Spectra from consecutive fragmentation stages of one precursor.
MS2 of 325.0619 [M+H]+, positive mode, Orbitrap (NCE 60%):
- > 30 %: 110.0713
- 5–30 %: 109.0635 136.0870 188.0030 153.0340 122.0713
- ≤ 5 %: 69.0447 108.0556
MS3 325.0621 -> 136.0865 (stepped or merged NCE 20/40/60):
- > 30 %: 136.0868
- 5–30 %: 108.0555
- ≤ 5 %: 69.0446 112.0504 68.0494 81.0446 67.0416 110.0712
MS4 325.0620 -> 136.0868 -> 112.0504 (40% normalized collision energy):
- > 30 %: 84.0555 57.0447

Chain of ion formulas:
C14H15Cl2N4O+ -(C7H5Cl2NO)-> C7H10N3+
{"formula": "C14H14Cl2N4O", "smiles": "CC(C(=O)Nc1cc(Cl)ccc1Cl)N1CCn2ccnc21"}
